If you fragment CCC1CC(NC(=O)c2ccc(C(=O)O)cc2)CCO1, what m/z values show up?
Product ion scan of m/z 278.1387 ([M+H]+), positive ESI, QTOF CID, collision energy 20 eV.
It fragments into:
INTENSE [above 30% of base peak]: m/z 95.086 [C7H11+] 149.024 [C8H5O3+] 166.051 [C8H8NO3+] 278.139 [C15H20NO4+]
MODERATE [5-30%]: m/z 113.097 [C7H13O+] 222.077 [C11H12NO4+] 260.130 [C15H18NO3+]
FAINT [below 5%]: m/z 192.066 [C10H10NO3+]
